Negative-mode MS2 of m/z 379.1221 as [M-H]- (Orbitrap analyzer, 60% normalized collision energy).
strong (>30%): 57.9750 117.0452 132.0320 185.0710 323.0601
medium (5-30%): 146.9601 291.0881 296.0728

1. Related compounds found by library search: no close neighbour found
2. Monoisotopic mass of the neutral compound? 380.1307
3. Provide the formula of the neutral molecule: C20H20N4O2S
4. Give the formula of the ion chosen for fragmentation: C20H19N4O2S-
5. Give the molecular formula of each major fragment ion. 323.0601 C16H11N4O2S-
6. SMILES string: COc1ccc(N(C)c2nnc(-c3ccc(NC(=O)C4CC4)cc3)s2)cc1
